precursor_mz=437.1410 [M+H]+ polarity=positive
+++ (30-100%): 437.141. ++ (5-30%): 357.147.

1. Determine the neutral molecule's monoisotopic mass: 436.1336
2. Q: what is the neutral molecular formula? C20H25ClN4O3S
3. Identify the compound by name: 1-(4-(5'-Chloro-3,5-dimethyl-2,4'-bipyridin-2'-yl)piperazin-1-yl)-3-(methylsulfonyl)propan-1-one
4. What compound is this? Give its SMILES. Cc1cnc(-c2cc(N3CCN(C(=O)CCS(C)(=O)=O)CC3)ncc2Cl)c(C)c1
5. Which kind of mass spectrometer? Orbitrap ID-X
6. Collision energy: NCE 15
